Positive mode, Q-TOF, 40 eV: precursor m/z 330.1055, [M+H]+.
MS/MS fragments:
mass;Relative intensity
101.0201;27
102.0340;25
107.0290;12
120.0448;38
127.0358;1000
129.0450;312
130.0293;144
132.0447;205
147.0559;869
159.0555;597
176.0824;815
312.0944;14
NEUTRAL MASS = 329.0976
PRECURSOR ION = C17H14F2N3O2+
FRAGMENTS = 159.0555 C9H7N2O+, 132.0447 C8H6NO+, 129.0450 C8H5N2+, 127.0358 C7H5F2+
FORMULA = C17H13F2N3O2
RDBE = 12
GROUPS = amide, benzene ring, pyrimidine, aryl fluoride
SMILES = O=C(Cc1ccc(F)c(F)c1)NCc1nc2ccccc2c(=O)[nH]1
NAME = 2-(3,4-difluorophenyl)-N-[(4-oxo-3,4-dihydroquinazolin-2-yl)methyl]acetamide
